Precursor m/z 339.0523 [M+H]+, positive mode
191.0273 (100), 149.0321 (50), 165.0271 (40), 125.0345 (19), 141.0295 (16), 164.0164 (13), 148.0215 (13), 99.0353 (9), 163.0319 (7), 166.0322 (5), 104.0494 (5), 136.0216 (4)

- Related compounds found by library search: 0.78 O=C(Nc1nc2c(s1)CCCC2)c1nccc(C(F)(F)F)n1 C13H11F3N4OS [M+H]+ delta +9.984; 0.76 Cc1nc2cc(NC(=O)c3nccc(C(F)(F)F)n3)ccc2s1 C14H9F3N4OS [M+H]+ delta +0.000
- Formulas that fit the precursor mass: C14H9F3N4OS (+0.3 ppm), C18H14Cl2F2 (+2.8 ppm), C11H22Cl2FO2PS (+3.3 ppm), C11H17Cl2N4O2P (-4.7 ppm); 62 CHNOPSFCl formulas within 5 ppm
- Which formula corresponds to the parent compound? C14H9F3N4OS
- Proposed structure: Cc1cccc2sc(NC(=O)c3nccc(C(F)(F)F)n3)nc12
- Instrument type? Orbitrap ID-X
- Energy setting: NCE 60%
